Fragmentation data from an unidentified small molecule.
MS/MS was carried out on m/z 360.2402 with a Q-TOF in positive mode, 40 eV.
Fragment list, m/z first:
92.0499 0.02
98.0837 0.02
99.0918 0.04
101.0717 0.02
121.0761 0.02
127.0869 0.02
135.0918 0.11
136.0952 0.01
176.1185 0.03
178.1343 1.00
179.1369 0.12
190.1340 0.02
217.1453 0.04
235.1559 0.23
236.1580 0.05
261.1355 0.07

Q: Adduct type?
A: [M+H]+
Q: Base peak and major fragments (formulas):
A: 235.1559 C12H19N4O+; 178.1343 C10H16N3+; 135.0918 C8H11N2+
Q: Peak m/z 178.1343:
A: C10H16N3+
Q: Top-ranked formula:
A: C19H29N5O2
Q: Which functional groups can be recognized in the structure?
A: amide, tertiary amine, urea, pyridine, piperazine
Q: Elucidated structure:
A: O=C(NCC(=O)N1CCN(Cc2ccccn2)CC1)NC1CCCCC1
